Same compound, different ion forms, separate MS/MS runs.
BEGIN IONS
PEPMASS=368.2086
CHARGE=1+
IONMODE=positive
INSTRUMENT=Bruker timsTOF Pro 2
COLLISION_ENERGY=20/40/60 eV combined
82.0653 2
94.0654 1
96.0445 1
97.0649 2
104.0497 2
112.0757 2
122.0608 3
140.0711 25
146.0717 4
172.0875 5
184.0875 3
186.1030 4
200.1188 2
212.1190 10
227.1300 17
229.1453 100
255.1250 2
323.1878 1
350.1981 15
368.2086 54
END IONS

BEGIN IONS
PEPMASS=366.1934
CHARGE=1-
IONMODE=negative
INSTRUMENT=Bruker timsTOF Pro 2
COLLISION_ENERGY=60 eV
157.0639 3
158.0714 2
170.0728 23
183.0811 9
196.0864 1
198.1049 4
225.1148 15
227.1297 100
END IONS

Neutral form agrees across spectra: 367.2013 from 368.2086 as [M+H]+; 367.2007 from 366.1934 as [M-H]-.
Formula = C20H25N5O2
Fragments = from the [M-H]- precursor, 227.1297 C13H15N4-, 225.1148 C13H13N4-, 198.1049 C12H12N3-, 170.0728 C10H8N3-
Name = 5-{3-oxo-3-[4-(3-phenyl-1H-1,2,4-triazol-5-yl)piperidin-1-yl]propyl}pyrrolidin-2-one
Smiles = O=C1CCC(CCC(=O)N2CCC(c3nc(-c4ccccc4)n[nH]3)CC2)N1
